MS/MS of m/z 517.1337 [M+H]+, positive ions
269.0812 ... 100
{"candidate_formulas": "C25H24O12 (-0.7 ppm), C19H23ClF2N8O3S (-1.2 ppm), C21H22FN8O3PS (+1.4 ppm), C21H20N6O10 (+4.5 ppm), C15H18F6N10O2S (+4.9 ppm); 287 CHNOPSFCl formulas within 5 ppm", "formula": "C25H24O12", "rdbe": "14", "class": "Phenylpropanoids and polyketides > Isoflavonoids > Isoflavonoid O-glycosides", "smiles": "c1c(OC2OC(COC(=O)CC(=O)O)C(O)C(O)C2O)ccc2c(=O)c(-c3ccc(OC)cc3)coc12", "main_family": "Fabaceae", "instrument": "Orbitrap ID-X", "collision_energy": "NCE 30%"}
